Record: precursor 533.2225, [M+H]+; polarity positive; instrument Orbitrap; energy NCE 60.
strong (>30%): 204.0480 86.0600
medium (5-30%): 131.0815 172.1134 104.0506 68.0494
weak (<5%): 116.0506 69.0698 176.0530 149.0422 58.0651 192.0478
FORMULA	C26H33FN4O5S
SMILES	Cc1ncsc1-c1ccc(CNC(=O)C2CC(O)CN2C(=O)C(NC(=O)C2(F)CC2)C(C)(C)C)c(O)c1
